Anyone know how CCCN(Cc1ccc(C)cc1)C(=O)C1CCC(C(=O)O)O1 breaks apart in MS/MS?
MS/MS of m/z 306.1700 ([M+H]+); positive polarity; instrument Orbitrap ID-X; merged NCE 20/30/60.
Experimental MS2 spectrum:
306.1700 11
260.1649 15
202.1076 4
161.0961 18
143.0855 3
105.0698 100
103.0540 5
95.0489 3
79.0540 9
72.0807 6
